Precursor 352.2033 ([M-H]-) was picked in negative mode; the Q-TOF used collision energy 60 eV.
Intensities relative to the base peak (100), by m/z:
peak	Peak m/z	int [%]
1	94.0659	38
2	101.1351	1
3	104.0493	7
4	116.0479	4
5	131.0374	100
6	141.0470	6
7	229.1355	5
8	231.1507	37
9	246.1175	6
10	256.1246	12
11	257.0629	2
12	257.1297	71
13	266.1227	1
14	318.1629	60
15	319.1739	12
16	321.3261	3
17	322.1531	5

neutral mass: 353.2103
precursor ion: C21H26N3O2-
fragments: 318.1629 C20H20N3O-; 257.1297 C15H17N2O2-; 131.0374 C8H5NO-
formula: C21H27N3O2
rdbe: 10
groups: amide; benzene ring; piperidine
smiles: C1CC(C)CN(C(=O)c2ccc(NC(=O)c3ccc(C)n3C)c(C)c2)C1
name: 1,5-dimethyl-N-[2-methyl-4-(3-methylpiperidine-1-carbonyl)phenyl]-1H-pyrrole-2-carboxamide
